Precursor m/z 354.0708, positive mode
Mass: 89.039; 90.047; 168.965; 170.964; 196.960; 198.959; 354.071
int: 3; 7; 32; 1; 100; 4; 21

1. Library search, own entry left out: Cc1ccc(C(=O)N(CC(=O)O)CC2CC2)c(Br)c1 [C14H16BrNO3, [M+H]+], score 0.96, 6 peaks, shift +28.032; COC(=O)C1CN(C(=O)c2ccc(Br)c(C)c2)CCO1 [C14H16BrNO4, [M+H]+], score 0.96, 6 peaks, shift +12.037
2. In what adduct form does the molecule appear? [M+H]+
3. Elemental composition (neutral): C16H20BrNO3
4. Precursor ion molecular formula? C16H21BrNO3+
5. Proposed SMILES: C(=O)(c1ccc(Br)cc1C)N1CCCC(CCC(=O)O)C1
6. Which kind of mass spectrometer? Bruker timsTOF Pro 2
7. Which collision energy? 20/40/60 eV combined
8. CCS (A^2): 171.4
